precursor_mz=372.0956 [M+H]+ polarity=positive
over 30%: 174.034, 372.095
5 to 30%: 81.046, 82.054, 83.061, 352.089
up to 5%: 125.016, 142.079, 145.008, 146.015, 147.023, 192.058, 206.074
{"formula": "C16H19ClFN3O2S", "precursor_ion": "C16H20ClFN3O2S+", "fragments": "352.089 C16H19ClN3O2S+; 83.061 C4H7N2+; 82.054 C4H6N2+", "neutral_losses": "FH (hydrogen fluoride) to 352.089", "smiles": "Cn1cnc(S(=O)(=O)N2CCC(F)(Cc3ccc(Cl)cc3)CC2)c1", "instrument": "Bruker timsTOF Pro 2", "collision_energy": "20/40/60 eV combined", "ccs": "178.2"}
